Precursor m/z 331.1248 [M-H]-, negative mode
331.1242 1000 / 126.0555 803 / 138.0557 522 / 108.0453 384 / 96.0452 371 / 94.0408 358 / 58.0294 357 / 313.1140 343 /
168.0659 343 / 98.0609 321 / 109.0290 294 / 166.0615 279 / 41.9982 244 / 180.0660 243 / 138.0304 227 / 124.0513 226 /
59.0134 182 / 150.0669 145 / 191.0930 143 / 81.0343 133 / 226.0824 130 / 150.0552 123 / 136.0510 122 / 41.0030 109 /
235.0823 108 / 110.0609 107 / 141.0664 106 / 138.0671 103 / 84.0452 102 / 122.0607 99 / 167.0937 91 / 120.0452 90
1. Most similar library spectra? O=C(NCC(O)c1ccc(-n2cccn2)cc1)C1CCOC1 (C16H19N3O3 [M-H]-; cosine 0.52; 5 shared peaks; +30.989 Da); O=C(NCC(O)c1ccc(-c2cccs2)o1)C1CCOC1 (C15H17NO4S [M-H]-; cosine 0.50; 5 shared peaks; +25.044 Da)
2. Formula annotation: C12H20N4O7
3. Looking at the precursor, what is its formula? C12H19N4O7-
4. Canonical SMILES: CC(=O)NC1C(N=C(N)N)C=C(C(=O)O)OC1C(O)C(O)CO
5. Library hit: Zanamivir
6. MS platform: Orbitrap ID-X, MSn scans merged into one pseudo-MS2
7. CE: NCE 20/30/40/60 merged
